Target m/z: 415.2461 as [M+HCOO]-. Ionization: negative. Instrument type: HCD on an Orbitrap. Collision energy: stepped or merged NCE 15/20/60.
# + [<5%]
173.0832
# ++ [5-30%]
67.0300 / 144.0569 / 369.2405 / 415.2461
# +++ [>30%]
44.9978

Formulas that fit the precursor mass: C20H30N6O (-0.6 ppm), C12H32ClFN10 (-1.3 ppm), C19H34N2O5 (+3.0 ppm); 13 CHNOPSFCl formulas within 5 ppm. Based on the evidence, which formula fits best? C20H30N6O. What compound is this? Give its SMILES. CN(C)C(CNC(=O)NCc1ccc(-n2ccnc2)nc1)C1CCCCC1.
